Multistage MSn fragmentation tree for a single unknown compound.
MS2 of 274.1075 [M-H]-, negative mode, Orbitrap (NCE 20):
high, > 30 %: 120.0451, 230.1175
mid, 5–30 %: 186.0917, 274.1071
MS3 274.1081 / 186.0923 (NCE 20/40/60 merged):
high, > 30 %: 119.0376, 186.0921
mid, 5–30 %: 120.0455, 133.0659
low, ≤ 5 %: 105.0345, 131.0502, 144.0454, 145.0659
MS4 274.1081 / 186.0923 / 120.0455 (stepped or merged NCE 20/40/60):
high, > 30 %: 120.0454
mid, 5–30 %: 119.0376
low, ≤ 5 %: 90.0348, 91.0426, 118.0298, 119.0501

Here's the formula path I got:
C15H16NO4-, minus C3H4O3 gives C12H12NO-, minus C5H6 gives C7H6NO-
Formula	C15H17NO4
Class	Benzoyl derivatives
Smiles	CC(O)C=CC1OC(=O)CC1Nc1ccc(C=O)cc1
Name	Obscurolide A2
